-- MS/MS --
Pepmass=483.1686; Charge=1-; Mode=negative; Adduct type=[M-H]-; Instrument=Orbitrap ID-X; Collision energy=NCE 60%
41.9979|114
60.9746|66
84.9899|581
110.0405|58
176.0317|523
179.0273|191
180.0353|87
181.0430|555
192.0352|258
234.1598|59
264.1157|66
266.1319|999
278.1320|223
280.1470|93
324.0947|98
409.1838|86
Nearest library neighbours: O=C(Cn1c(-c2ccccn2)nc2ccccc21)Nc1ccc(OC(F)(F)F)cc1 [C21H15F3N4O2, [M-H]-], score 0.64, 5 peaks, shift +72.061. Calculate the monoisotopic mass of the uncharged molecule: 484.1756. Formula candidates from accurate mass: C22H27F3N4O3S (+0.6 ppm), C16H29FN6O8S (+1.5 ppm), C17H31ClF2N8S2 (-2.3 ppm), C24H28ClF3N2O3 (+3.8 ppm), C22H36ClF2O3PS (-4.3 ppm); 165 CHNOPSFCl formulas within 5 ppm. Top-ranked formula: C22H27F3N4O3S. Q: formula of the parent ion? C22H26F3N4O3S-. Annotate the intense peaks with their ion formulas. 41.9979 CNO-. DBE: 10. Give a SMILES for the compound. CN(C)CCCn1c2c(c(SCC(=O)Nc3ccc(OC(F)(F)F)cc3)nc1=O)CCCC2.
